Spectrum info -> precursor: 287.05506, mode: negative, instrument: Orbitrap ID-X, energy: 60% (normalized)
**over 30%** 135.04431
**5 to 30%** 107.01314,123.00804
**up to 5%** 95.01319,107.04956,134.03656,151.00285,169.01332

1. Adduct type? [M-H]-
2. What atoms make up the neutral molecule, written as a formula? C15H12O6
3. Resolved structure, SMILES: O=C1CC(c2ccc(O)c(O)c2)Oc2c1ccc(O)c2O
4. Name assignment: Isookanin
